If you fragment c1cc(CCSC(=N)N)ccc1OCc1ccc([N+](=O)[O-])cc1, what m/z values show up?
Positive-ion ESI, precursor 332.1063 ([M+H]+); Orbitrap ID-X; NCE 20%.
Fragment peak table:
136.0391 (158, C7H6NO2+), 256.0970 (999, C15H14NO3+), 332.1070 (44, C16H18N3O3S+)
